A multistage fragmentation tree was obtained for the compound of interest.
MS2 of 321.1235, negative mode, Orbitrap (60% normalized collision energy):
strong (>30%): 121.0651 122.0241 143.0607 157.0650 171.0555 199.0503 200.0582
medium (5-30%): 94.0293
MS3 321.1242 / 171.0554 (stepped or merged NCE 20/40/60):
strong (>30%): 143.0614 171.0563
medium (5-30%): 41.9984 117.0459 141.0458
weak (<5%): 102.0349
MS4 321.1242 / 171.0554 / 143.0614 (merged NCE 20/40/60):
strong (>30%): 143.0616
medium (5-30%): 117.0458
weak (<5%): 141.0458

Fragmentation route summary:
C19H17N2O3-, minus C9H10O2 gives C10H7N2O-, minus CO gives C9H7N2-
Adduct	[M-H]-
Formula	C19H18N2O3
Smiles	Cc1ccc(C)c(OCc2ccc(C(=O)Nc3ccncc3)o2)c1
